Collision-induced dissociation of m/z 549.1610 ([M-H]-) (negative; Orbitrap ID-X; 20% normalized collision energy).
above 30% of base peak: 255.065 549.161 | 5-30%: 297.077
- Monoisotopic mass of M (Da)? 550.1686
- Which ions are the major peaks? 297.077 C17H13O5-, 255.065 C15H11O4-
- State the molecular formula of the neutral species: C26H30O13
- Total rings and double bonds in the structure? 12
- Compound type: Phenylpropanoids and polyketides > Flavonoids
- Please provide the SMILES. O=C(C=Cc1ccc(OC2OC(CO)C(O)C(O)C2OC2OCC(O)(CO)C2O)cc1)c1ccc(O)cc1O
- So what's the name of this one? Isoliquiritin apioside
- Which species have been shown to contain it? Glycyrrhiza uralensis, Glycyrrhiza inflata and others
